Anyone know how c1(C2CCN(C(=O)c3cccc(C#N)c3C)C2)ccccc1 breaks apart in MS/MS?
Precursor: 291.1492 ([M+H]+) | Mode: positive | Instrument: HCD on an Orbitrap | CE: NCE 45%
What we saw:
{91.0539   15, 116.0491   20, 129.0695   3, 131.0852   15, 144.0440   100}
